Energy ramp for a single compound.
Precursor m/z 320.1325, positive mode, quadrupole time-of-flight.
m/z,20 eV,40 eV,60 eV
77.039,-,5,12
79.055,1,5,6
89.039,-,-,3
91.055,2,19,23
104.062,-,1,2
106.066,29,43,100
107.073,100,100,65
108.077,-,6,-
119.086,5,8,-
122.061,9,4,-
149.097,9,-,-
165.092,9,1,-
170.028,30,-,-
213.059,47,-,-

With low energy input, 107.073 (C7H9N+) is the prominent product ion; with high energy input, 106.066 (C7H8N+) is.
{"adduct": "[M+H]+", "fragments": "213.059 C10H13O3S+, 170.028 C7H8NO2S+, 107.073 C7H9N+, 106.066 C7H8N+, 91.055 C7H7+, 77.039 C6H5+", "formula": "C17H21NO3S", "smiles": "COc1ccc(C(C)C)cc1S(=O)(=O)Nc1ccccc1C"}
